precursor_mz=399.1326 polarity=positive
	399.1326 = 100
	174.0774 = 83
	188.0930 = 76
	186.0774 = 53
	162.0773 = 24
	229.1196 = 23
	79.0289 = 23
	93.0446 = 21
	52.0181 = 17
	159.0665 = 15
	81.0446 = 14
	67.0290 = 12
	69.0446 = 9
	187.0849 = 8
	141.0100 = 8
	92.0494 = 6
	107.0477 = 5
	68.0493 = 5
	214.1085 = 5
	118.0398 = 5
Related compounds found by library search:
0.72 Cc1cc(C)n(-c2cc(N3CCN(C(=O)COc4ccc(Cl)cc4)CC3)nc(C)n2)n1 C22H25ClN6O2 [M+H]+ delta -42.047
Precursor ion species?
[M+H]+
What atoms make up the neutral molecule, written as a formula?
C19H19ClN6O2
Fragment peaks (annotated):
229.1196 C11H13N6+; 188.0930 C9H10N5+; 186.0774 C9H8N5+; 174.0774 C8H8N5+; 162.0773 C7H8N5+
Groups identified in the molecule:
amide, benzene ring, piperazine, pyrazole, pyrimidine, aryl chloride
SMILES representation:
C1CN(C(=O)COc2ccc(Cl)cc2)CCN1c1cc(-n2cccn2)ncn1
MS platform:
Orbitrap ID-X, MSn scans merged into one pseudo-MS2
Which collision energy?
merged NCE 20/40/45/60
